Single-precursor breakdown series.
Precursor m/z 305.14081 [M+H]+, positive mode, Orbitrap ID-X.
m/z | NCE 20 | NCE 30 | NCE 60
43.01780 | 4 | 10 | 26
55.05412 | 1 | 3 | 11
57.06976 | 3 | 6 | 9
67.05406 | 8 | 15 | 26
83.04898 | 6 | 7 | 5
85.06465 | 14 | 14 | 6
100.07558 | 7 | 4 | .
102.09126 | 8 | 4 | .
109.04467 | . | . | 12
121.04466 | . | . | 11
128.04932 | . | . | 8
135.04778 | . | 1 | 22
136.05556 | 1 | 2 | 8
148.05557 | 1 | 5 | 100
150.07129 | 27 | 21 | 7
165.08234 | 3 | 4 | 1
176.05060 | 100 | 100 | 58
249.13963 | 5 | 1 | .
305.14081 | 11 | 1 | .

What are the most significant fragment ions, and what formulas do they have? 109.04467 C7H6F+, 85.06465 C5H9O+, 67.05406 C5H7+, 55.05412 C4H7+, 43.01780 C2H3O+
Candidate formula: C15H17FN4O2
Top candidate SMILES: Cc1cc(F)ccc1-n1cc(C(=O)NCC2CCCO2)nn1
